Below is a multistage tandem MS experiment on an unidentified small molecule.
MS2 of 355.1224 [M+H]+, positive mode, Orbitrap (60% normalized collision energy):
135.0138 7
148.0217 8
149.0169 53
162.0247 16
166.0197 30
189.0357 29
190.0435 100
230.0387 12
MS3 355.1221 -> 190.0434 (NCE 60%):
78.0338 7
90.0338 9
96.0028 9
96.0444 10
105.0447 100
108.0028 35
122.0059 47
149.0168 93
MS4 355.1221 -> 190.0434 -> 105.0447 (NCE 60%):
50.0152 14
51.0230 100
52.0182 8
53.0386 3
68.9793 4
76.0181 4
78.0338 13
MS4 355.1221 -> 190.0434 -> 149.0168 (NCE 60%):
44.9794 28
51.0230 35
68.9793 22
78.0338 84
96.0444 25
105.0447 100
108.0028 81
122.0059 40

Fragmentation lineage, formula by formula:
C18H19N4O2S+ -(C9H11NO2)-> C9H8N3S+ -(C2H3N)-> C7H5N2S+
Formula	C18H18N4O2S
Smiles	Cc1ccccc1OCc1nnc(SCC(N)=O)n1-c1ccccc1
Name	A2ti-2
